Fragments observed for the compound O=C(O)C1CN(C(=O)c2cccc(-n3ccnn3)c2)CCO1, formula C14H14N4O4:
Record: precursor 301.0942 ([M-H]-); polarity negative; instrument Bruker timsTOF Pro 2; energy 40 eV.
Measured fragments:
mz,intensity,formula
87.0089,3,C3H3O3-
115.0428,9,C8H5N-
116.0506,30,C8H6N-
141.0464,31,
144.0563,43,C8H6N3-
155.0612,73,
173.0709,3,
185.0723,100,
201.0660,6,
203.0817,14,
213.0778,10,C11H9N4O-
229.0995,7,
CCS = 165.8
